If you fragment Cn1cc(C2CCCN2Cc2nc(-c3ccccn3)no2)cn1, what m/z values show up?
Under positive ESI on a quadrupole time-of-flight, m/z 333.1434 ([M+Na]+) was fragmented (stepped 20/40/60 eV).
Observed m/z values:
95.0621 | 1.00 "C5H7N2+" / 96.0826 | 0.10 / 120.0047 | 0.06 / 127.0271 | 0.08 "C6H4N2Na+" / 135.0916 | 0.35 "C8H11N2+" / 164.1180 | 0.91 "C9H14N3+" / 333.1461 | 0.73 "C16H18N6NaO+"
